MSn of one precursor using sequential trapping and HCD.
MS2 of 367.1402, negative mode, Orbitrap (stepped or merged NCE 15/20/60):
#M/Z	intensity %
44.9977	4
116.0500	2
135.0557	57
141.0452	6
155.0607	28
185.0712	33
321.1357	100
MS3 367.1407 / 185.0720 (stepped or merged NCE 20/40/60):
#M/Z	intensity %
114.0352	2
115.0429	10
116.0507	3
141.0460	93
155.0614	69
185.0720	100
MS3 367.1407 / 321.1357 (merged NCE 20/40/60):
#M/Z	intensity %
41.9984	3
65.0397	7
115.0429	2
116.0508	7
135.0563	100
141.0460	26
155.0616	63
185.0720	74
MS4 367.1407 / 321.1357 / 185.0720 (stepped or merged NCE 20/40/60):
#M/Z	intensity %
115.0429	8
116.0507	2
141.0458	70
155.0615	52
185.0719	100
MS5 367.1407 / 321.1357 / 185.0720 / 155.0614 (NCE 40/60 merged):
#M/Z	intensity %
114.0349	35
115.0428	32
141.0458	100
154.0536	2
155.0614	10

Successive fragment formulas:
C19H19N4O4-, minus C8H10N2O3 gives C11H9N2O-
C19H19N4O4-, minus CH2O2 gives C18H17N4O2-, minus C7H8N2O gives C11H9N2O-, minus CH2O gives C10H7N2-
Precursor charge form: [M+HCOO]-. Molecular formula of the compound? C18H18N4O2. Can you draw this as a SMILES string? c12cc(C(=O)NCCn3cnc(C4CC4)cc3=O)ccc1cc[nH]2.
